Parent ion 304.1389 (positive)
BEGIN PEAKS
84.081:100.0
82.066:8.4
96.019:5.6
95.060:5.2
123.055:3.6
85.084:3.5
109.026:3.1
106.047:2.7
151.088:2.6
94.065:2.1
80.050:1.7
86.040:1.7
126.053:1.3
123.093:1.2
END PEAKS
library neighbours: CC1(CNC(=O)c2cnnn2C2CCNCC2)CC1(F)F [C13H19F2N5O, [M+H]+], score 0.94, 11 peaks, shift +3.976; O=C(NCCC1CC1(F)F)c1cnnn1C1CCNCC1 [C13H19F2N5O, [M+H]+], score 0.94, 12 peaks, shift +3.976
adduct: [M+H]+
formula: C12H16F3N5O
diagnostic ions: 84.081 = tetrahydropyridinium (piperidine type)
smiles: O=C(NC1CC1C(F)(F)F)c1cnnn1C1CCNCC1
name: rac-1-(piperidin-4-yl)-N-[(1R,2R)-2-(trifluoromethyl)cyclopropyl]-1H-1,2,3-triazole-5-carboxamide
instrument: Bruker timsTOF Pro 2
collision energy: 40 eV
ccs: 175.9
